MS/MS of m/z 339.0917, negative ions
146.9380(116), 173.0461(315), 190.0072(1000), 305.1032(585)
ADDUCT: [M-H]-
FORMULA: C17H16N4O2S
FRAGMENTS: 190.0072 C8H4N3OS-
SMILES: CCc1ccc(C(=O)NC(=S)Nc2ccc3[nH]c(=O)[nH]c3c2)cc1
INSTRUMENT: Orbitrap ID-X
COLLISION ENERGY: NCE 20%
